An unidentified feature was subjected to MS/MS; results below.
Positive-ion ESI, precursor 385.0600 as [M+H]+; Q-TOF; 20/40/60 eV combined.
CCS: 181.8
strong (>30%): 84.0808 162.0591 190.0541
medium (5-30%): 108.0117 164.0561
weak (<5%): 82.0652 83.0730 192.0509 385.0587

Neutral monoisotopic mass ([M+H]+): 385.0600 - 1.0073 = 384.0527 Da
10 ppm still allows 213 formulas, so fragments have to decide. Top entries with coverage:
C17H12N4O5S -0.3 ppm, 100%
C11H11F3N4O8 -0.5 ppm, 100%
C12H11Cl2FN10 -0.5 ppm, 100%
C14H16ClF3N2O3S +1.3 ppm, 100%
On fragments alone C14H16ClF3N2O3S and C17H12N4O5S are a draw. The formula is C14H16ClF3N2O3S (+1.3 ppm, RDBE 6).
Explaining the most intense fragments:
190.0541 C7H12NO3S+, loss of C7H5ClF3N
162.0591 C6H12NO2S+, loss of C8H5ClF3NO
108.0117 C2H6NO2S+, loss of C12H11ClF3NO
84.0808 C5H10N+, loss of C9H7ClF3NO3S; tetrahydropyridinium (piperidine type)
83.0730 C5H9N+, loss of C9H8ClF3NO3S
The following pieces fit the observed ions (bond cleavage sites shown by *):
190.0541 *C(=O)C1CCCN(S(C)(=O)=O)C1
162.0591 *C1CCCN(S(C)(=O)=O)C1
84.0808 *C1CCCN(*)C1
83.0730 *C1CCCN(*)C1
Best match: CS(=O)(=O)N1CCCC(C(=O)Nc2ccc(Cl)c(C(F)(F)F)c2)C1 [C14H16ClF3N2O3S]
